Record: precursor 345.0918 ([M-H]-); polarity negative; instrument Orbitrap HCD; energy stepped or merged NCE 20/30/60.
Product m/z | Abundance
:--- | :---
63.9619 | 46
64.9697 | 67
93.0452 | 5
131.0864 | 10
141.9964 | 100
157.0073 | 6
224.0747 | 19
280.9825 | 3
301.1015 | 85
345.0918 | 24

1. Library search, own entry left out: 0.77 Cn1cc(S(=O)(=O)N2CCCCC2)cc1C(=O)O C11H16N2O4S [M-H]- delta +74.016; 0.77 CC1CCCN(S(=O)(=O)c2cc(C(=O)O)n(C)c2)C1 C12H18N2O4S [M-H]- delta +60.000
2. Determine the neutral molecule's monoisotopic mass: 346.0987
3. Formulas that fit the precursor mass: C15H12F2N6O2 (+0.3 ppm), C17H18N2O4S (+1.0 ppm), C10H15F5N6S (-2.4 ppm), C10H13ClF2N10 (+2.8 ppm), C14H22ClF3O2S (+2.8 ppm); 48 CHNOPSFCl formulas within 5 ppm
4. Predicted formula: C17H18N2O4S
5. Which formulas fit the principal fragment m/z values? 301.1015 C16H17N2O2S-; 224.0747 C11H14NO2S-; 141.9964 C5H4NO2S-; 64.9697 HO2S-; 63.9619 O2S-
6. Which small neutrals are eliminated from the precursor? CO2 (carbon dioxide) to 301.1015
7. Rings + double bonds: 10
8. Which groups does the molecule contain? carboxylic acid, sulfonamide, benzene ring, pyridine, pyrrolidine
9. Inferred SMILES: O=C(O)c1cncc(S(=O)(=O)N2CCC(Cc3ccccc3)C2)c1
